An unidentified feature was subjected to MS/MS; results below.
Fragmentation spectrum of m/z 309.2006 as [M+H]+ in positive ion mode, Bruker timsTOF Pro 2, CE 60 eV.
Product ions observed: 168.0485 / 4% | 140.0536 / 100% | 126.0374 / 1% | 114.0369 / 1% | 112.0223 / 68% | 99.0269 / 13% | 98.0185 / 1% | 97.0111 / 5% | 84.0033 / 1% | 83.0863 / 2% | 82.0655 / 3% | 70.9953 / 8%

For [M+H]+ the neutral molecule weighs 309.2006 - 1.0073 = 308.1933.
Within 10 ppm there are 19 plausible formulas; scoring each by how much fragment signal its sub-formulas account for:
C17H28N2OS +3.5 ppm, 100%
C14H26F2N2O3 +7.1 ppm, 100%
C10H25FN8S +8.5 ppm, 100%
No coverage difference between C17H28N2OS and C14H26F2N2O3 was observed; formula = C17H28N2OS (+3.5 ppm, RDBE 5).
Taking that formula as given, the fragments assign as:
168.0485 C8H10NOS+, loss of C9H19N
140.0536 C7H10NS+, loss of C10H19NO
112.0223 C5H6NS+, loss of C12H23NO
97.0111 C5H5S+, loss of C12H24N2O
82.0655 C5H8N+, loss of C12H21NOS
Assigned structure Cc1nc(CCCC(=O)NC2CCC(C(C)C)CC2)cs1; molecular formula C17H28N2OS.
